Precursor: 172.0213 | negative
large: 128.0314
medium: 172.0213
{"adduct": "[M-H]-", "neutral_mass": "173.0288", "candidate_formulas": "C7H5F2NO2 (-1.5 ppm)", "formula": "C7H5F2NO2", "fragments": "128.0314 C6H4F2N-", "neutral_losses": "CO2 (carbon dioxide) to 128.0314", "smiles": "O=C(O)c1ccc(C(F)F)nc1", "name": "6-(DIFLUOROMETHYL)NICOTINIC ACID", "instrument": "Orbitrap ID-X", "collision_energy": "20% (normalized)"}
